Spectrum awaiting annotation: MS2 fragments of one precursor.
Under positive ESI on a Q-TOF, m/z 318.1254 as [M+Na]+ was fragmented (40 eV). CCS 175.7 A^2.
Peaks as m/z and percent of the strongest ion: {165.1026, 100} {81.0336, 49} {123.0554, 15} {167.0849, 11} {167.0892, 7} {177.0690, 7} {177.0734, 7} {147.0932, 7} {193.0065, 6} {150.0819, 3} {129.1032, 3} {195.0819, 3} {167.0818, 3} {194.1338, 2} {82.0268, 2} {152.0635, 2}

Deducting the [M+Na]+ adduct from the precursor gives 318.1254 - 22.9892 = 295.1362 Da.
22 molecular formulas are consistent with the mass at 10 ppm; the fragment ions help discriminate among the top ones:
C12H15F2N7 +1.6 ppm, 98%
C9H16F3N7O -2.2 ppm, 100%
C14H21N3O2S +2.5 ppm, 100%
C9H22ClN7S +5.4 ppm, 96%
Although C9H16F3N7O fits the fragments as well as C14H21N3O2S does, the formula is C14H21N3O2S (+2.5 ppm, RDBE 6).
Diagnostic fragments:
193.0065 C8H5N2O2S+, loss of C6H16NNa
165.1026 C9H13N2O+, loss of C5H8NNaOS
147.0932 C9H11N2+, loss of C5H10NNaO2S
123.0554 C6H7N2O+, loss of C8H14NNaOS
81.0336 C5H5O+, loss of C9H16N3NaOS
Substructures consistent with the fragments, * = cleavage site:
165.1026 *NC(=O)N1CCCC1C1CCC1
What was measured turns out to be C1CCC1C1CCCN1C(=O)Nc1nc(COC)cs1, i.e. C14H21N3O2S.
